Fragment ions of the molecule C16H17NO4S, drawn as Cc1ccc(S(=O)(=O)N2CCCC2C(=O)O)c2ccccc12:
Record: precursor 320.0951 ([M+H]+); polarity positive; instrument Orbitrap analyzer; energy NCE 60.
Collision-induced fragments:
141.0694 = 100%, 169.0756 = 25%, 70.0647 = 18%, 159.0799 = 13%, 115.0538 = 13%, 157.0643 = 7%, 129.0694 = 4%
